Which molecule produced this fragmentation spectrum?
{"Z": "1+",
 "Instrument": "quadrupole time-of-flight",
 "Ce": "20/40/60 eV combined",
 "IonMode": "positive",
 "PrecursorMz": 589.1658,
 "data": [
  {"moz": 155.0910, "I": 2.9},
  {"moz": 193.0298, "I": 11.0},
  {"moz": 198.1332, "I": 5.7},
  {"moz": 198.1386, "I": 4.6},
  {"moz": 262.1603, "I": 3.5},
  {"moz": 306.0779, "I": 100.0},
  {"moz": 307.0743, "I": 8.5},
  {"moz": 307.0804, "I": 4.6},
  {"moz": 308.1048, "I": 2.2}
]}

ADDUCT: [2M+Na]+
PRECURSOR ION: C26H34N2NaO8S2+
FORMULA: C13H17NO4S
RDBE: 6
SMILES: CCc1sc(C(=O)N2CCOCC2C(=O)O)cc1C
